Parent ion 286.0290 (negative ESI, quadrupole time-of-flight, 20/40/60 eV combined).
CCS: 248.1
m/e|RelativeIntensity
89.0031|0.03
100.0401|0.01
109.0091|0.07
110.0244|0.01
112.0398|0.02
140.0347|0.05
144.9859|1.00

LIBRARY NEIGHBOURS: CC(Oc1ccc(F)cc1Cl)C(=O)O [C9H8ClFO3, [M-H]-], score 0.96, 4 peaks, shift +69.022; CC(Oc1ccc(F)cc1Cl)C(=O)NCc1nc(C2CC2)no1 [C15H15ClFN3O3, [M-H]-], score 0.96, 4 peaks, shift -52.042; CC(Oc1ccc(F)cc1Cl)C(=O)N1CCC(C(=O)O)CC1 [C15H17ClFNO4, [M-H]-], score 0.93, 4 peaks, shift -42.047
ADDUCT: [M-H]-
FORMULA: C12H11ClFNO4
FRAGMENTS: 144.9859 C6H3ClFO-; 140.0347 C6H6NO3-; 109.0091 C6H2FO-
RDBE: 7
SMILES: c1(F)ccc(OCC(=O)NC2(C(=O)O)CC2)c(Cl)c1
